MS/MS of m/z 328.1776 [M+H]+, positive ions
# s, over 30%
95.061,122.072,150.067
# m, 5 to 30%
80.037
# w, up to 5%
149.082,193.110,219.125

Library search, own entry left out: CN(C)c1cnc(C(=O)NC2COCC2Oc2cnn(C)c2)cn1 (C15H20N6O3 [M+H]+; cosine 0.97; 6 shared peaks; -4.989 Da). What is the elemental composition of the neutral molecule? C17H21N5O2. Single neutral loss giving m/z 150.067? C10H14N2O. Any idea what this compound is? 2-{4-[5-(dimethylamino)pyrazine-2-carbonyl]piperazin-1-yl}phenol. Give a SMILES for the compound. CN(C)c1cnc(C(=O)N2CCN(c3ccccc3O)CC2)cn1. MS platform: Bruker timsTOF Pro 2. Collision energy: 40 eV. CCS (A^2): 183.7.
